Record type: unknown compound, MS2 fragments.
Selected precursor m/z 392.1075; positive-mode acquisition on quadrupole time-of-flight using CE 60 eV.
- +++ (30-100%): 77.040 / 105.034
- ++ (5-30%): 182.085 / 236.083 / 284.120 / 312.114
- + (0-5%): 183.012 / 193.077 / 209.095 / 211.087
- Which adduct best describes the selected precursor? [M+H]+
- Anyone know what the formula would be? C21H17N3O3S
- 2D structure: CS(=O)(=O)c1cccc(C(=O)Nc2cccc(-c3nc4ccccc4[nH]3)c2)c1
